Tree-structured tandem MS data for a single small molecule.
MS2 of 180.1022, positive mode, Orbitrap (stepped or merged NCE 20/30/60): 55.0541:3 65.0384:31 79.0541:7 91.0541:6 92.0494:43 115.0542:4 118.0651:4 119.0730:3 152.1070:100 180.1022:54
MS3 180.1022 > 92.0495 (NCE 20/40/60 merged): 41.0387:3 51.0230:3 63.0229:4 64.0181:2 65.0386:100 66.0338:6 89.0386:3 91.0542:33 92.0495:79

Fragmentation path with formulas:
C10H14NO2+ -(C4H8O2)-> C6H6N+
- Ionized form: [M+H]+
- Provide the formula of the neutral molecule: C10H13NO2
- Classification: Pyridines and derivatives / Pyridinecarboxylic acids and derivatives
- Annotation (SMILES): c1cc(C(=O)O)ncc1CCCC
- Which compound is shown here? fusaric acid
